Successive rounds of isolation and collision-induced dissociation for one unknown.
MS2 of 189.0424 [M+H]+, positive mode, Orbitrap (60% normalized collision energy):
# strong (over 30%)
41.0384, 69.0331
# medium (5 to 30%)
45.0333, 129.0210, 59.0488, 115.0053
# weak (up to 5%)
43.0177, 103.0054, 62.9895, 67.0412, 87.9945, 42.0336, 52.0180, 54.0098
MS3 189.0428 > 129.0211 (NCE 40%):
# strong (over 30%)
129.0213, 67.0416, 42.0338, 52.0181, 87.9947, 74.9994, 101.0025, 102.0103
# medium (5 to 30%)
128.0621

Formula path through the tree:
C7H10ClN2O2+ -(C2H4O2)-> C5H6ClN2+
{"formula": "C7H9ClN2O2", "smiles": "O=C(O)C(C)Cn1cc(Cl)cn1"}
